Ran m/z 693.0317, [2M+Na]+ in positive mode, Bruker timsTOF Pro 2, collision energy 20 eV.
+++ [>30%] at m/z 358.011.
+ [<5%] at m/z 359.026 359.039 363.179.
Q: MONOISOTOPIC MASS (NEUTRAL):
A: 335.0210
Q: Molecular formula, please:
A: C11H11F2N3O3S2
